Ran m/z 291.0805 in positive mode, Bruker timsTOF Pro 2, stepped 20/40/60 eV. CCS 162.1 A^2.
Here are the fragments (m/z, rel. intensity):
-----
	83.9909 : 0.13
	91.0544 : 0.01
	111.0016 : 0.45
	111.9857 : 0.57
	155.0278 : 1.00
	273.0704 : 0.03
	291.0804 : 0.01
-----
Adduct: [M+H]+
Candidate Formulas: C8H20Cl2N4OS (-0.9 ppm), C14H14N2O3S (+2.4 ppm), C11H13ClF2N4O (-4.7 ppm), C8H15N6O2PS (+6.0 ppm), C7H17ClFN4O3P (+7.4 ppm); 52 CHNOPSFCl formulas within 10 ppm
Formula: C14H14N2O3S
Fragments: 155.0278 C6H7N2OS+; 111.9857 C4H2NOS+; 111.0016 C4H3N2S+; 83.9909 C3H2NS+
Groups: amide; alcohol; benzene ring; thiazole
Smiles: O=C(c1cscn1)N1CCOc2ccccc2C1CO
